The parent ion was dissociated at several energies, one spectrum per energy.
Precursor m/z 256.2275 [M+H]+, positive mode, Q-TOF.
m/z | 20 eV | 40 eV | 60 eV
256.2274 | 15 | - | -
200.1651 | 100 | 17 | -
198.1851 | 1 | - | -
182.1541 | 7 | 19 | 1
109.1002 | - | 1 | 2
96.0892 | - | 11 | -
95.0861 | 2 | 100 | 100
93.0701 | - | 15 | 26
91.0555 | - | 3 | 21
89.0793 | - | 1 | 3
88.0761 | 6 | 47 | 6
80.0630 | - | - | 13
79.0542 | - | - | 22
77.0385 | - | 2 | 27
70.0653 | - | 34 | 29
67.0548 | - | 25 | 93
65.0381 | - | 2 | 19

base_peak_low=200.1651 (C11H22NO2+); base_peak_high=95.0861 (C7H11+)
fragments: 200.1651 C11H22NO2+, 182.1541 C11H20NO+, 95.0861 C7H11+, 93.0701 C7H9+, 91.0555 C7H7+, 88.0761 C4H10NO+, 80.0630 C6H8+, 79.0542 C6H7+
formula: C15H29NO2
name: [(1s,4s)-4-[(2,2,5,5-tetramethyloxolan-3-yl)amino]cyclohexyl]methanol
smiles: CC1(C)CC(NC2CCC(CO)CC2)C(C)(C)O1
